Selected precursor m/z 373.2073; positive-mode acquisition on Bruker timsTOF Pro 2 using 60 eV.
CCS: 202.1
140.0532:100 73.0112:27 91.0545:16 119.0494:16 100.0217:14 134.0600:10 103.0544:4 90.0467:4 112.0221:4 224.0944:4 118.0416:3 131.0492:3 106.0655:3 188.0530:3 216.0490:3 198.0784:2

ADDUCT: [M+H]+
FORMULA: C20H28N4OS
FRAGMENTS: 140.0532 C7H10NS+, 134.0600 C8H8NO+, 131.0492 C9H7O+, 119.0494 C8H7O+, 103.0544 C8H7+, 100.0217 C4H6NS+, 91.0545 C7H7+, 90.0467 C7H6+
DIAGNOSTIC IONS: 91.0545 = benzyl/tropylium
GROUPS: amide; tertiary amine; benzene ring; piperazine; thiazole
SMILES: Cc1cnc(C(C)(C)NC(=O)c2cccc(CN3CCN(C)CC3)c2)s1
NAME: N-[2-(5-methyl-1,3-thiazol-2-yl)propan-2-yl]-3-[(4-methylpiperazin-1-yl)methyl]benzamide
